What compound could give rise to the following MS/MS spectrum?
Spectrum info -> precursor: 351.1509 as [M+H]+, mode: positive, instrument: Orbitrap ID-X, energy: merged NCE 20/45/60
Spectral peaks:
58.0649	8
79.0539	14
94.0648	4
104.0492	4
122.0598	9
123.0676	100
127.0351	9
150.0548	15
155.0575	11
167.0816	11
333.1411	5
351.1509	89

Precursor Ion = C18H21F2N2O3+
Fragments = 167.0816 C8H11N2O2+, 150.0548 C8H8NO2+, 123.0676 C7H9NO+
Formula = C18H20F2N2O3
Rdbe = 9
Groups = amide; alcohol; benzene ring; pyridine; aryl fluoride
Smiles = CCc1cc(C(=O)NC(CC)C(O)c2c(F)cccc2F)cc(=O)[nH]1
